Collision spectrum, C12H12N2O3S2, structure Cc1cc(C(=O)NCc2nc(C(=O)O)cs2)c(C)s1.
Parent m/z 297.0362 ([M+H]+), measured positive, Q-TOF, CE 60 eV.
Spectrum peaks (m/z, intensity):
65.039 | 7
67.055 | 29
68.979 | 2 C3HS+
70.996 | 18
77.039 | 50
78.047 | 29
82.995 | 5 C4H3S+
85.011 | 8
109.011 | 3 C6H5S+
110.019 | 3 C6H6S+
111.027 | 93 C6H7S+
139.021 | 100 C7H7OS+
CCS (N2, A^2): 166.8
